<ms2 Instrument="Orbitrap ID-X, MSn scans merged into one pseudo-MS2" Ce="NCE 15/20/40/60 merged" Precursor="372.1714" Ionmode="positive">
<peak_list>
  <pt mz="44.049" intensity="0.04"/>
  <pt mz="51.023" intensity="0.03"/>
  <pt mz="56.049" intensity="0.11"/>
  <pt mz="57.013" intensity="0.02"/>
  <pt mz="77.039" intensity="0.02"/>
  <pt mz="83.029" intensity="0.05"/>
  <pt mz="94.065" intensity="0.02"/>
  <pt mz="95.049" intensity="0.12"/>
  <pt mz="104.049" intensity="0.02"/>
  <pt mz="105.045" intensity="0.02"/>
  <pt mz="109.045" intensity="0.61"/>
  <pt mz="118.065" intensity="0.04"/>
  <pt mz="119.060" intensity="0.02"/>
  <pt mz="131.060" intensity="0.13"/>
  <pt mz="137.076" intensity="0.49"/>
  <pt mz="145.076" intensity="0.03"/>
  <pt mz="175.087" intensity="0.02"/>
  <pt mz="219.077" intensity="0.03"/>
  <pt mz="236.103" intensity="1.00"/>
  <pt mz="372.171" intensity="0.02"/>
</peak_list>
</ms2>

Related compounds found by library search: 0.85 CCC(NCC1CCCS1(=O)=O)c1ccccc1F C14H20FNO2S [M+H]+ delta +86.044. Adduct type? [M+H]+. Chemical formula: C20H22FN3O3. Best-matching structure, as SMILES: CC(C)(NCC(O)Cn1c(-c2ccccc2)noc1=O)c1cccc(F)c1.
